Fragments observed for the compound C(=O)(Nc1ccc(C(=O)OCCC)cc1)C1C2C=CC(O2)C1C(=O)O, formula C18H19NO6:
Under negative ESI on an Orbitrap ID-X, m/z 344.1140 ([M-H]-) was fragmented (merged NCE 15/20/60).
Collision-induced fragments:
# Tall [>30%]
276.0865	178.0864	232.0970
# Medium [5-30%]
135.0318	190.0500	146.0605
